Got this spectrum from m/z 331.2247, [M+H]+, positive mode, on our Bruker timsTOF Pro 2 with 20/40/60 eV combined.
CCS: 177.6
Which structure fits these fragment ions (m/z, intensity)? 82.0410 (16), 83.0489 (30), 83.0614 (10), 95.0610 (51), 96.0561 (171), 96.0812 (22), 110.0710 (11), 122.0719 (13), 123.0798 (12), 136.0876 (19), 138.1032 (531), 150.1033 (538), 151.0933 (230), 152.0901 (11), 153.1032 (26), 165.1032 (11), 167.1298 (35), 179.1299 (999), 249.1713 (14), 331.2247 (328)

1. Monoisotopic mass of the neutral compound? 330.2168
2. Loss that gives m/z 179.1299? C8H12N2O
3. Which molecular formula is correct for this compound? C17H26N6O
4. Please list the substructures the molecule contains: secondary amine; pyrazole
5. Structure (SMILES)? Cn1nccc1C1OCCC1CNCc1nnc2n1CCCCC2
